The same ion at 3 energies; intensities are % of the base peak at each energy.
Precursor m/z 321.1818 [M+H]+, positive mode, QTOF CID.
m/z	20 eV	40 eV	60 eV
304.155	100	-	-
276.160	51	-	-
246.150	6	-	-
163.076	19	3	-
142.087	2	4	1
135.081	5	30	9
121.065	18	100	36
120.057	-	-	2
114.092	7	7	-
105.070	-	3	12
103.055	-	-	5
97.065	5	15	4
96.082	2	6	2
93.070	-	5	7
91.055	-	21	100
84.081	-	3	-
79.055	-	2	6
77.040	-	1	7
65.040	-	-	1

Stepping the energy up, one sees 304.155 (C17H22NO4+) lose its lead to 91.055 (C7H7+).
fragments: 304.155 C17H22NO4+, 276.160 C16H22NO3+, 163.076 C10H11O2+, 135.081 C9H11O+, 121.065 C8H9O+, 105.070 C8H9+, 97.065 C6H9O+, 91.055 C7H7+
formula: C17H24N2O4
smiles: C(CC(=O)NCC1(C(N)=O)CCOCC1)c1ccccc1OC
